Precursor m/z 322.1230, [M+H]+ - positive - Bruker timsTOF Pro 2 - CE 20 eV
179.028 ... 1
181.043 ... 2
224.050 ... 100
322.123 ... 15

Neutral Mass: 321.1147
Formula: C15H19N3O3S
Fragments: 224.050 C9H10N3O2S+
Smiles: CCC(C)CC(=O)Nc1nc(-c2cc(C(N)=O)oc2C)cs1
